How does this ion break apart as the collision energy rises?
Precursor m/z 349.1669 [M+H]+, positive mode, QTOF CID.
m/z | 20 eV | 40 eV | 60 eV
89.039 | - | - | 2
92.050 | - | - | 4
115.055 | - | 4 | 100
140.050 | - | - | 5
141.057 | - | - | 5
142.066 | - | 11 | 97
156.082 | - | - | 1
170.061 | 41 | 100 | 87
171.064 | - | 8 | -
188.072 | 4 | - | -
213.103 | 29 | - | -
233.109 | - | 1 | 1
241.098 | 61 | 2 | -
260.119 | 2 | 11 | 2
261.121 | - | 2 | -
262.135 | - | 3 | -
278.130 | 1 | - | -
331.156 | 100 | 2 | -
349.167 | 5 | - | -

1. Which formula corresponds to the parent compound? C20H20N4O2
2. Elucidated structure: Cc1ccc(NC(=O)CN(C)C(=O)c2cccc3ccc(C)nc23)nc1
